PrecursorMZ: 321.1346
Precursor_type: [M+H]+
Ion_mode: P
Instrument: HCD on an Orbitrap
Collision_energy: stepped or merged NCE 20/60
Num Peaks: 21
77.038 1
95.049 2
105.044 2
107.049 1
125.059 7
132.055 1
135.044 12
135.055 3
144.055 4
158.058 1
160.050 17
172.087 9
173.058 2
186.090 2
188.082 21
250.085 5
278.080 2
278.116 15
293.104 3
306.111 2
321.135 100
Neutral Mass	320.1273
Candidate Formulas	C18H16N4O2 (0.0 ppm), C10H17F5N4O2 (+0.5 ppm), C11H21F4N2O2P (-1.1 ppm), C15H25FO2S2 (-2.1 ppm), C11H22F2O8 (-3.0 ppm); 27 CHNOPSFCl formulas within 5 ppm
Formula	C18H16N4O2
Precursor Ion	C18H17N4O2+
Groups	methoxy, benzene ring, imidazole
Smiles	c12ccc(-c3noc(-c4cccc(OC)c4)n3)cc1n(CC)cn2
Name	1-ETHYL-6-[5-(3-METHOXYPHENYL)-1,2,4-OXADIAZOL-3-YL]-1H-1,3-BENZODIAZOLE
